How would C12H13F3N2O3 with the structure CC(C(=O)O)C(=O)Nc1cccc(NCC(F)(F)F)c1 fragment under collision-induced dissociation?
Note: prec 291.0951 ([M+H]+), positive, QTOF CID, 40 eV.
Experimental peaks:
MZ=104.0500 h=131 ion=C7H6N+;
MZ=105.0582 h=79;
MZ=108.0689 h=92;
MZ=124.0564 h=130;
MZ=127.0356 h=70;
MZ=154.0469 h=134;
MZ=162.0530 h=114;
MZ=174.0534 h=999 ion=C8H7F3N+;
MZ=189.0643 h=89 ion=C8H8F3N2+;
MZ=191.0800 h=272 ion=C8H10F3N2+;
MZ=217.0591 h=191 ion=C9H8F3N2O+;
MZ=227.0799 h=91 ion=C11H10F3N2+
Collision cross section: 162.7
